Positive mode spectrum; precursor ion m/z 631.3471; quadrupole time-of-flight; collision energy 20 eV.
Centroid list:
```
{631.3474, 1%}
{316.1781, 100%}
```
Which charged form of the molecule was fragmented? [2M+H]+. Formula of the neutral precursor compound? C16H21N5O2.
